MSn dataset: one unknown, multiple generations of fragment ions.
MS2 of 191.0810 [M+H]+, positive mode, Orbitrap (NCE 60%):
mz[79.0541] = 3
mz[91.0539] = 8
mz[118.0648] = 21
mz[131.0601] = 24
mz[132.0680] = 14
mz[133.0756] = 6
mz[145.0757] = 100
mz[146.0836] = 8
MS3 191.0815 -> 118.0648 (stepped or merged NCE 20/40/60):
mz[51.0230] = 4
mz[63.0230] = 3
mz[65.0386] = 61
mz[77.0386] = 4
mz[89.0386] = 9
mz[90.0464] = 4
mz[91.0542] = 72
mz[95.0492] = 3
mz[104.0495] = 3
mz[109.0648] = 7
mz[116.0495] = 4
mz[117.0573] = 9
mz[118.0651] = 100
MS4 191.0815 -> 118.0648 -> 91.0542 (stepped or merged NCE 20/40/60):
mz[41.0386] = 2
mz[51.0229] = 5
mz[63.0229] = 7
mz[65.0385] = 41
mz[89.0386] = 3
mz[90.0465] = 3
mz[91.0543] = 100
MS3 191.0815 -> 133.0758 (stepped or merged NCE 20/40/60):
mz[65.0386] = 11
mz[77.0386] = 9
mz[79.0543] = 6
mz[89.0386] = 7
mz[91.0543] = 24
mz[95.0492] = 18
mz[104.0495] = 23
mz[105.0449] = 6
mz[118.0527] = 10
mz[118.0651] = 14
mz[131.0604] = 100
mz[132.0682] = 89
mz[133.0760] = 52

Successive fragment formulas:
C10H11N2O2+ -(C2H2O2)-> C8H9N2+
Molecular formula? C10H10N2O2. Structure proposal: Cc1ccc2c(c1)ncn2CC(=O)O. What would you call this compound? 2-(5-methyl-1H-1,3-benzodiazol-1-yl)acetic acid.
